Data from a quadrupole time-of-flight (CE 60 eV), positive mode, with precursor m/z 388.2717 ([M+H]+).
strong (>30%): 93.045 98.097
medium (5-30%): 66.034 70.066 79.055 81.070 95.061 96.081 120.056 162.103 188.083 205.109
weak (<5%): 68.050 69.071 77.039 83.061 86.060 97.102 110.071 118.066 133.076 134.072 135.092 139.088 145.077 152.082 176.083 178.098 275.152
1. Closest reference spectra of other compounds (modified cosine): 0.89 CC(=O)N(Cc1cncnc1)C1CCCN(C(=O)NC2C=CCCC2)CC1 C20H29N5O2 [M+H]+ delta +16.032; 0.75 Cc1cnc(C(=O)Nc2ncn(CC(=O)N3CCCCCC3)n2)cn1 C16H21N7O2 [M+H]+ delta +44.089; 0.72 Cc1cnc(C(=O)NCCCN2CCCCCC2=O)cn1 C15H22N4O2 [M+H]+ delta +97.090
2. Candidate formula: C21H33N5O2
3. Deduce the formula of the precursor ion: C21H34N5O2+
4. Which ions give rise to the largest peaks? 205.109 C10H13N4O+; 162.103 C9H12N3+; 98.097 C6H12N+; 95.061 C5H7N2+; 93.045 C5H5N2+
5. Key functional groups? amide, urea, pyrimidine
6. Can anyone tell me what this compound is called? 4-{N-[(pyrimidin-5-yl)methyl]acetamido}-N-[(1r,4r)-4-methylcyclohexyl]azepane-1-carboxamide
7. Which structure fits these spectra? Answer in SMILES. C1(C)CCC(NC(=O)N2CCCC(N(Cc3cncnc3)C(C)=O)CC2)CC1
